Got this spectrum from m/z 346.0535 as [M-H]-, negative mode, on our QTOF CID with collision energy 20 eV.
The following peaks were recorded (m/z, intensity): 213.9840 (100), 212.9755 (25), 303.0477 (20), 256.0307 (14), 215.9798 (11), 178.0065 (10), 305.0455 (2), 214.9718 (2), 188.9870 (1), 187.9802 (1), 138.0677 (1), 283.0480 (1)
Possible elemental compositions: C14H16Cl2FN3O2 (+1.2 ppm), C18H7F2N5O (-3.1 ppm), C7H14F5N3O5S (+9.6 ppm); 105 CHNOPSFCl formulas within 10 ppm. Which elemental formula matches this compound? C14H16Cl2FN3O2. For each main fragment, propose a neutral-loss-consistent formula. 303.0477 C13H14Cl2FN2O-, 178.0065 C9H5ClNO-. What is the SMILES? CC(NC(=O)C1CCCN1C(N)=O)c1cc(Cl)cc(Cl)c1F. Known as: (2S)-N2-[1-(3,5-dichloro-2-fluorophenyl)ethyl]pyrrolidine-1,2-dicarboxamide.
